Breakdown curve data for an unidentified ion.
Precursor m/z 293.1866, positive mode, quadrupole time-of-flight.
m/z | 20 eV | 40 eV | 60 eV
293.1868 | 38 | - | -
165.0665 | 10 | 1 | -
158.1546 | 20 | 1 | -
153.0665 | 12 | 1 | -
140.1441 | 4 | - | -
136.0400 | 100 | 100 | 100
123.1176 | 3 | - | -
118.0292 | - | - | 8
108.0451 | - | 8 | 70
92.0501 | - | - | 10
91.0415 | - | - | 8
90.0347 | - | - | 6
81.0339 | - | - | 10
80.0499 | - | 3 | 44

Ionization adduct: [M+H]+. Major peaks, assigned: 158.1546 C9H20NO+; 153.0665 C7H9N2O2+; 136.0400 C7H6NO2+; 108.0451 C6H6NO+; 80.0499 C5H6N+. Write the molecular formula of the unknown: C16H24N2O3. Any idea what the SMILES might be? C(=O)(NCC1CCOC1C(C)(C)C)c1c[nH]c(=O)cc1C. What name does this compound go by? N-{[(2S,3R)-2-tert-butyloxolan-3-yl]methyl}-4-methyl-6-oxo-1,6-dihydropyridine-3-carboxamide.
